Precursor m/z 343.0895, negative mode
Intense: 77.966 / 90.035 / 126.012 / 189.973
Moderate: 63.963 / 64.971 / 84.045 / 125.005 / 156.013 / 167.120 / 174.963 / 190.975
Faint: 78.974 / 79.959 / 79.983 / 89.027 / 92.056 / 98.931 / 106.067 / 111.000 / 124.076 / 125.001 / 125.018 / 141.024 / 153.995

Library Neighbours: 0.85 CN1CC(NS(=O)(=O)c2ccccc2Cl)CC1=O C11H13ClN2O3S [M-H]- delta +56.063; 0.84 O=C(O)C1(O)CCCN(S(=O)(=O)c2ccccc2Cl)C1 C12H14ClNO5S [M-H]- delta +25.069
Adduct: [M-H]-
Candidate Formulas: C8H12F4N8O3 (-0.2 ppm), C15H21ClN2O3S (+1.8 ppm), C26H13F (-9.7 ppm); 96 CHNOPSFCl formulas within 10 ppm
Formula: C15H21ClN2O3S
Smiles: O=S(=O)(NC1CCCC1N1CCC(O)C1)c1ccccc1Cl
Instrument: Bruker timsTOF Pro 2
Collision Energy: 60 eV
Ccs: 174.7
